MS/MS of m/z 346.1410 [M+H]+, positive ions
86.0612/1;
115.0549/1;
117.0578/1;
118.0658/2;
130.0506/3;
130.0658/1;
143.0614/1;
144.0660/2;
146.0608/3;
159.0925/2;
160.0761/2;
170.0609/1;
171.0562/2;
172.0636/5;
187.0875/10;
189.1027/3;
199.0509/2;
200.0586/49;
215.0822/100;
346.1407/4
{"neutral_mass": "345.1325", "candidate_formulas": "C14H26ClF2NO2S (-1.0 ppm), C15H24FN3OS2 (-2.2 ppm), C15H16FN7O2 (-3.6 ppm), C17H19N3O5 (+3.6 ppm), C11H28N3O3PS2 (+8.0 ppm); 61 CHNOPSFCl formulas within 10 ppm", "formula": "C17H19N3O5", "fragments": "215.0822 C12H11N2O2+, 200.0586 C11H8N2O2+, 189.1027 C11H13N2O+, 187.0875 C11H11N2O+, 172.0636 C10H8N2O+", "smiles": "COc1ccccc1-c1nn(C)cc1C(=O)N1CCOC(C(=O)O)C1", "instrument": "Bruker timsTOF Pro 2", "collision_energy": "stepped 20/40/60 eV"}
